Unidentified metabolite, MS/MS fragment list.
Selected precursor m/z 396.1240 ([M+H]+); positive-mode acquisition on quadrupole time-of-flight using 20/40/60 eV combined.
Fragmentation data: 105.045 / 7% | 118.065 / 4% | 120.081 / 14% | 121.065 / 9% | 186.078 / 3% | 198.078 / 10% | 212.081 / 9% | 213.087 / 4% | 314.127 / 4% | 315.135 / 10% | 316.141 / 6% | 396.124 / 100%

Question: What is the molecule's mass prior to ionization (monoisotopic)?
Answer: 395.1164
Question: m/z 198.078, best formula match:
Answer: C10H8N5+
Question: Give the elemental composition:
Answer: C18H17N7O2S
Question: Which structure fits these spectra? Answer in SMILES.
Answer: Cc1cc(CNc2ccc3nnc(-c4ccccn4)n3n2)ccc1S(N)(=O)=O
Question: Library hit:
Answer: 2-methyl-4-({[3-(pyridin-2-yl)-[1,2,4]triazolo[4,3-b]pyridazin-6-yl]amino}methyl)benzene-1-sulfonamide
